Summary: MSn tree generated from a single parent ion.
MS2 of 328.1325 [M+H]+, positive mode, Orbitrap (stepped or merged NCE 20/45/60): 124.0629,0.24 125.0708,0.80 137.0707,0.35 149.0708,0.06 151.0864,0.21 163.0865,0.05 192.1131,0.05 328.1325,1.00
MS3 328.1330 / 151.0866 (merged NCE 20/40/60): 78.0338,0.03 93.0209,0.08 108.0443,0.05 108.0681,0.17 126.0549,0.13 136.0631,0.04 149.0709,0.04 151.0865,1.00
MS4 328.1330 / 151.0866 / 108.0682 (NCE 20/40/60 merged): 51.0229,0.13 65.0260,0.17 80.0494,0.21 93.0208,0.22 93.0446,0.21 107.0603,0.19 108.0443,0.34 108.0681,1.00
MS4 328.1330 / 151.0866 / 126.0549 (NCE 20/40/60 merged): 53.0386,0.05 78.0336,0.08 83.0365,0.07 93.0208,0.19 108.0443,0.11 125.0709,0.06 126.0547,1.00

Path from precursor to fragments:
C14H22N3O4S+, minus C6H11NO3S gives C8H11N2O+, minus C2H3O gives C6H8N2+
formula	C14H21N3O4S
smiles	COc1ccnc(N2CCN(S(=O)(=O)C3CCOC3)CC2)c1
